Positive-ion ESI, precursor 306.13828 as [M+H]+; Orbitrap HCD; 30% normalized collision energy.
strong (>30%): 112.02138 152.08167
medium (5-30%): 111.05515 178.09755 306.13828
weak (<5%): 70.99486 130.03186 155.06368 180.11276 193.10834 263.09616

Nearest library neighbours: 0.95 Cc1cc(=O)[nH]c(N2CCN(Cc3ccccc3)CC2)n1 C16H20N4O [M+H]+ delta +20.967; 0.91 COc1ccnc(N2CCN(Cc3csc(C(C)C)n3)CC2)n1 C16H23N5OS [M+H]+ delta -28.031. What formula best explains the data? C14H19N5OS. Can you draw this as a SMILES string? COc1cc(N2CCN(Cc3csc(C)n3)CC2)ncn1. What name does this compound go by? 4-methoxy-6-{4-[(2-methyl-1,3-thiazol-4-yl)methyl]piperazin-1-yl}pyrimidine.
